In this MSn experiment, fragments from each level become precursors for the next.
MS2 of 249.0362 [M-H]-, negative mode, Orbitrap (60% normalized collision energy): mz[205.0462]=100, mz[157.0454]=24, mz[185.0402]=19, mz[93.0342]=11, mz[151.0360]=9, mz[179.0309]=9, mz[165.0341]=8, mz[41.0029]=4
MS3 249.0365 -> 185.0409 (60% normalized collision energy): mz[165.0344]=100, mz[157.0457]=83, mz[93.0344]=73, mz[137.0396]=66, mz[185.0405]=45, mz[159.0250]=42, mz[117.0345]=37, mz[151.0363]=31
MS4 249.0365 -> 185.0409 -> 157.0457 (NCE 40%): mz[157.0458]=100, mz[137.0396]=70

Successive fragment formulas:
C13H7F2O3- -(CHFO2)-> C12H6FO- -(CO)-> C11H6F-
- Which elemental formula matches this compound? C13H8F2O3
- Which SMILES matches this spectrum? c1(C(=O)O)cc(-c2ccc(F)cc2F)ccc1O
- Proper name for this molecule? diflunisal
